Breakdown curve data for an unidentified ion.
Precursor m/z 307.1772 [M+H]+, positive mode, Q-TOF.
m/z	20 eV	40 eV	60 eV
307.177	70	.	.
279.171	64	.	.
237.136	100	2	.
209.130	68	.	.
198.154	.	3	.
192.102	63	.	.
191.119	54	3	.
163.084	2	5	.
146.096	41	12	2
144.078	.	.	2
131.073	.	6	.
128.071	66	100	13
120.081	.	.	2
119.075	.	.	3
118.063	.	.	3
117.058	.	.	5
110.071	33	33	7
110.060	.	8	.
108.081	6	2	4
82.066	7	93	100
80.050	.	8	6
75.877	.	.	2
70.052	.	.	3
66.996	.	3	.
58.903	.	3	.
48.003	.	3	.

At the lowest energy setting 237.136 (C11H17N4O2+) is the base peak; at the highest, 82.066 (C5H8N+) is.
Fragments: 237.136 C11H17N4O2+; 146.096 C10H12N+; 128.071 C6H10NO2+; 110.071 C5H8N3+; 82.066 C5H8N+
Formula: C15H22N4O3
Smiles: C(=O)(O)C1CC(NC(=O)C(C)C)C(n2cc(C3CC3)nn2)C1
Name: (3S,4R)-3-(4-cyclopropyl-1H-1,2,3-triazol-1-yl)-4-(2-methylpropanamido)cyclopentane-1-carboxylic acid
